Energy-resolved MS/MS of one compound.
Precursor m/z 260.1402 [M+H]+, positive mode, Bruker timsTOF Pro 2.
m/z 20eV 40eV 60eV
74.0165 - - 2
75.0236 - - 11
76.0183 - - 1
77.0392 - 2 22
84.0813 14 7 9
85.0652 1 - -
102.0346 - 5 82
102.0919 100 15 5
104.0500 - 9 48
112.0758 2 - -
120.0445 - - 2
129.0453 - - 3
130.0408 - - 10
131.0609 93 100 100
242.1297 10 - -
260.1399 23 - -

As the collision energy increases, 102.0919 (C5H12NO+) gives way to 131.0609 (C8H7N2+) as the dominant ion.
1. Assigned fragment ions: 242.1297 C14H16N3O+; 131.0609 C8H7N2+; 104.0500 C7H6N+; 102.0919 C5H12NO+; 102.0346 C7H4N+; 84.0813 C5H10N+; 77.0392 C6H5+; 75.0236 C6H3+
2. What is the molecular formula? C14H17N3O2
3. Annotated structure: N#Cc1ccc(NCC(=O)N2CCCC2CO)cc1
4. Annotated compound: 4-({2-[(2R)-2-(hydroxymethyl)pyrrolidin-1-yl]-2-oxoethyl}amino)benzonitrile
